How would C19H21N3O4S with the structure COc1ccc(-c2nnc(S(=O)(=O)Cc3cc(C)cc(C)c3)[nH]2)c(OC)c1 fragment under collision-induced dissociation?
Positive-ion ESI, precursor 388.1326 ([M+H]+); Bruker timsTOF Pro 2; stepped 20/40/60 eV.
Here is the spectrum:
{"data": [[91.0546, 99], [117.0701, 28], [119.0859, 999], [164.0710, 156], [165.0651, 33], [324.1706, 49], [388.1328, 71]]}
